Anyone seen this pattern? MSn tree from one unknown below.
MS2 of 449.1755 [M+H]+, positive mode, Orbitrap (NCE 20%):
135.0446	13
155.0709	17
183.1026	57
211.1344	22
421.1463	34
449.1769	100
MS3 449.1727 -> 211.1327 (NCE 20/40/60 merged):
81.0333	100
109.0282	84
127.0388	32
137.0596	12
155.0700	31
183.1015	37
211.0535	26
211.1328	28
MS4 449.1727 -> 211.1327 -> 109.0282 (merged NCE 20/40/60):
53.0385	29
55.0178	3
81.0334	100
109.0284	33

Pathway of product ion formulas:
C22H29N2O6S+ -(C10H10N2O3S)-> C12H19O3+
1. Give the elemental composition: C22H28N2O6S
2. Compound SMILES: CCOc1cc(C(=O)Nc2ccc(N3CCCS3(=O)=O)cc2)cc(OCC)c1OCC
